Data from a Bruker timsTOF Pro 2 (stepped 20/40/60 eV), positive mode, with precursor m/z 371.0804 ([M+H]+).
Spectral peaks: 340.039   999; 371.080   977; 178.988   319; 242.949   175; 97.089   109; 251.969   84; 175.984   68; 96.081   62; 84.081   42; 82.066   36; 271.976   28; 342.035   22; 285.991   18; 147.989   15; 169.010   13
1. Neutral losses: CH5N (methylamine) to 340.039
2. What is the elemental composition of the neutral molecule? C14H18ClF3N2O2S
3. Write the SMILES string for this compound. CNCC1CCN(S(=O)(=O)c2ccc(Cl)cc2C(F)(F)F)CC1
